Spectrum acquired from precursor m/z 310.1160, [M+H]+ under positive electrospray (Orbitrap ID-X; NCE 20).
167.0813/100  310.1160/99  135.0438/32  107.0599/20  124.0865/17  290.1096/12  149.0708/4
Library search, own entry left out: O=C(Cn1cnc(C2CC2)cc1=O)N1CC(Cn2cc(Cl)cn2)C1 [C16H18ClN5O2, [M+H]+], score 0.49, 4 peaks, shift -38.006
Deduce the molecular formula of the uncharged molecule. C15H14F3N3O
Tentative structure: c12[nH]cnc1CCN(C(=O)Cc1cccc(C(F)(F)F)c1)C2
Identify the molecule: 1-{1H,4H,5H,6H,7H-IMIDAZO[4,5-C]PYRIDIN-5-YL}-2-[3-(TRIFLUOROMETHYL)PHENYL]ETHAN-1-ONE
